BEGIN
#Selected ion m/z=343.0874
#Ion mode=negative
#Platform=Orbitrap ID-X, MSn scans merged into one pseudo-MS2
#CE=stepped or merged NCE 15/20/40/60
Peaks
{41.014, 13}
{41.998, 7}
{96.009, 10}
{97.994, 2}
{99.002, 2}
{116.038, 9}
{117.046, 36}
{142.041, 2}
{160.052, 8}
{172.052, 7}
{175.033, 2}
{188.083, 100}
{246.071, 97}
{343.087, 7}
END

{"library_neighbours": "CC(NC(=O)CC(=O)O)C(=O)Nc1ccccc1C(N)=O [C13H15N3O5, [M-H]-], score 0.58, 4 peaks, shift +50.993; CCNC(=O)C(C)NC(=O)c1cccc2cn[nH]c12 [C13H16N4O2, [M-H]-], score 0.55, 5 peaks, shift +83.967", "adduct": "[M-H]-", "candidate_formulas": "C16H16N4O3S (+1.1 ppm), C16H14ClFN6 (-1.7 ppm), C13H23ClFO5P (-2.6 ppm), C13H14F2N4O5 (+4.2 ppm), C11H16F4N4O2S (+4.8 ppm); 46 CHNOPSFCl formulas within 5 ppm", "formula": "C16H16N4O3S", "fragments": "246.071 C12H12N3OS-, 188.083 C10H10N3O-, 96.009 C4H2NO2-, 41.998 CNO-", "diagnostic_ions": "41.998 = cyanate", "groups": "amide, imide, aniline nitrogen, benzene ring, thiazole", "smiles": "CCN(C(=O)c1cccc(Nc2nccs2)c1)C1CC(=O)NC1=O"}
